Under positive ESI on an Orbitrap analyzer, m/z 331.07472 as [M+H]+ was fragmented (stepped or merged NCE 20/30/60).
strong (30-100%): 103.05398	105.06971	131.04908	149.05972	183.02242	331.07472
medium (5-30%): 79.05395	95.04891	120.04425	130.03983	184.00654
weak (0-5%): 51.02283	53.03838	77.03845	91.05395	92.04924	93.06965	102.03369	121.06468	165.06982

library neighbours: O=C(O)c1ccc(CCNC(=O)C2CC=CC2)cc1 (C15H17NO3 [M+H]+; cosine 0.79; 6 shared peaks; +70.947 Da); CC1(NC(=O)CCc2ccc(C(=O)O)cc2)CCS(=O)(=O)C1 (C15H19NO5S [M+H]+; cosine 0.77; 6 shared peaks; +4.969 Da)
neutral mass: 330.0674
formula: C16H14N2O4S
smiles: O=C(O)c1cccc(CCNS(=O)(=O)c2ccccc2C#N)c1
